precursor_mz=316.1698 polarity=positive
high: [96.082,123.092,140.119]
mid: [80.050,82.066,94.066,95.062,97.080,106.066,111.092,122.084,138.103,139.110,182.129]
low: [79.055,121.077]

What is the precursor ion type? [M+H]+. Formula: C14H25N3O3S. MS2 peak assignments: 182.129 C9H16N3O+, 140.119 C7H14N3+, 138.103 C7H12N3+, 123.092 C7H11N2+, 122.084 C7H10N2+, 111.092 C6H11N2+, 96.082 C6H10N+, 94.066 C6H8N+. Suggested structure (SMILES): CCC(C)CS(=O)(=O)N1CCCC(Cc2noc(C)n2)C1. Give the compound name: 3-[(5-methyl-1,2,4-oxadiazol-3-yl)methyl]-1-(2-methylbutanesulfonyl)piperidine. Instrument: Bruker timsTOF Pro 2. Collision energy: 40 eV. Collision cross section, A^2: 171.1.
